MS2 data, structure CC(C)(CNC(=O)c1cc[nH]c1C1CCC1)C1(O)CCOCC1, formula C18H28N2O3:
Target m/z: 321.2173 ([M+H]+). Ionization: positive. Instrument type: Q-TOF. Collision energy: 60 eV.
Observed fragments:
• 120.0451		999 C7H6NO+
• 92.0499		88 C6H6N+
• 148.0761		86 C9H10NO+
CCS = 180.2
